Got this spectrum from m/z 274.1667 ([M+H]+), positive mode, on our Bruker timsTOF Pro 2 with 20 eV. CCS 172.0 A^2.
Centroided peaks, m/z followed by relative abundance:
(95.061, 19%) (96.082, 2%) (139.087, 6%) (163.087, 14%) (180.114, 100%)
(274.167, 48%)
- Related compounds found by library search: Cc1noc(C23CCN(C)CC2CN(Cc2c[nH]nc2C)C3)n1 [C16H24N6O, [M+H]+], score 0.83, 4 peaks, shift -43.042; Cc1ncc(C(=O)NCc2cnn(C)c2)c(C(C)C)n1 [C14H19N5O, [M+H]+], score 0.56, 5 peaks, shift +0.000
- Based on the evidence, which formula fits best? C14H19N5O
- Which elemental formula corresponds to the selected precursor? C14H20N5O+
- Which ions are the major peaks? 180.114 C9H14N3O+, 163.087 C9H11N2O+, 95.061 C5H7N2+
- Compute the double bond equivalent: 8
- Structure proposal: Cc1ncc(C(=O)NC(C)c2cn[nH]c2)c(C(C)C)n1
- Record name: 2-methyl-4-(propan-2-yl)-N-[1-(1H-pyrazol-4-yl)ethyl]pyrimidine-5-carboxamide
